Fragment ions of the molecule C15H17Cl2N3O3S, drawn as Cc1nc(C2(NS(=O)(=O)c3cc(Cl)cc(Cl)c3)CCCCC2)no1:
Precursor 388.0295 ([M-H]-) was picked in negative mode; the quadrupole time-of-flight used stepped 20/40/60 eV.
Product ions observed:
Product m/z & int & annotation \\
83.025 & 999 & C3H3N2O- \\
208.923 & 194 & C6H3Cl2O2S- \\
144.961 & 56 & C6H3Cl2- \\
388.030 & 32 & C15H16Cl2N3O3S- \\
